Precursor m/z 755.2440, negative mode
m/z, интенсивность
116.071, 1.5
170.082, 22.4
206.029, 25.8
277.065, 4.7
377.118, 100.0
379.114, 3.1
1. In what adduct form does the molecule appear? [2M-H]-
2. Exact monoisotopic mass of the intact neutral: 378.1249
3. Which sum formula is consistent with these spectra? C18H22N2O5S
4. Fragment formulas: 377.118 C18H21N2O5S-; 277.065 C13H13N2O3S-; 206.029 C10H8NO2S-; 170.082 C8H12NO3-
5. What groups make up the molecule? carboxylic acid; amide; sulfonamide; benzene ring
6. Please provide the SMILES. CC(C)(CNC(=O)CCNS(=O)(=O)c1ccc2ccccc2c1)C(=O)O
7. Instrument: Bruker timsTOF Pro 2
8. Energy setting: stepped 20/40/60 eV
9. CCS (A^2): 252.8
